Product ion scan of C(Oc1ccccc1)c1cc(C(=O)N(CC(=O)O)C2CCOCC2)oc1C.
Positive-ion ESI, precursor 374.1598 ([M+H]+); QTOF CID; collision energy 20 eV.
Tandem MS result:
w (below 5%) | 85.0649; 179.1071; 201.0918; 272.0913; 280.1179
m (5-30%) | 114.0917; 196.0607; 374.1589
s (above 30% of base peak) | 215.0711; 290.1025
